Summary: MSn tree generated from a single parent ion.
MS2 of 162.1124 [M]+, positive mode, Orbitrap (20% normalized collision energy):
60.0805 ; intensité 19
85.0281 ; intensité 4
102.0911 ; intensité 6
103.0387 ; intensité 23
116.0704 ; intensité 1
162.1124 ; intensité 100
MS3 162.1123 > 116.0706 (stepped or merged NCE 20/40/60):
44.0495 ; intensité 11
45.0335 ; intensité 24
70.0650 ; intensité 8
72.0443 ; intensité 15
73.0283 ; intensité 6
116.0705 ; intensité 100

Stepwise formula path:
C7H16NO3+ -(C2H6O)-> C5H10NO2+
Empirical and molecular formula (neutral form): C7H16NO3+
What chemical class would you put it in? Quaternary ammonium salts
Structure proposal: C[N+](C)(C)CC(O)CC(=O)O
Chemical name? L-carnitine
